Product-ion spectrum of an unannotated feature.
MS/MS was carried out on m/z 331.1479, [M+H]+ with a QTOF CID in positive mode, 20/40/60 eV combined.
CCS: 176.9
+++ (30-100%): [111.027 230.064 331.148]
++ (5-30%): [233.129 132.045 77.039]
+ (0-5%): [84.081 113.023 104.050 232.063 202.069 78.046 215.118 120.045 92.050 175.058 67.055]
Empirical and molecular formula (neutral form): C18H22N2O2S
Any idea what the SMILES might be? Cc1ccc(CNc2cccc(C(=O)N3CCCC(O)C3)c2)s1
